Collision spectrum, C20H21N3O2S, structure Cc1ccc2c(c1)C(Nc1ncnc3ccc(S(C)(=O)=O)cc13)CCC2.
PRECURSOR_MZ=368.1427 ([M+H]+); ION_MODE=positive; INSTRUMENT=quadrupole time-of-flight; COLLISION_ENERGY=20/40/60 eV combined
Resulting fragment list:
>30%: m/z 145.0641 / 145.1017 [C11H13+] / 224.0496
5-30%: m/z 105.0700 [C8H9+] / 118.0528 / 130.0781 [C10H10+] / 226.0462
<5%: m/z 117.0702 [C9H9+] / 129.0701 [C10H9+] / 368.1427 [C20H22N3O2S+]
